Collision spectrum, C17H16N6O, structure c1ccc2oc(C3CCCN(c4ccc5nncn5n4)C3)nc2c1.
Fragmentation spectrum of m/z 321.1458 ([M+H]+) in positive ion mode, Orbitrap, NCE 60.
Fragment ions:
• 321.1461 → 162 <C17H17N6O+>,
• 202.1088 → 233 <C10H12N5+>,
• 186.0914 → 454 <C12H12NO+>,
• 174.0916 → 110 <C11H12NO+>,
• 172.0758 → 270 <C11H10NO+>,
• 162.0773 → 421 <C7H8N5+>,
• 160.0756 → 125 <C10H10NO+>,
• 148.0617 → 153 <C6H6N5+>,
• 146.0599 → 999 <C9H8NO+>,
• 121.0508 → 730 <C5H5N4+>,
• 120.0443 → 122 <C7H6NO+>,
• 82.0650 → 179 <C5H8N+>
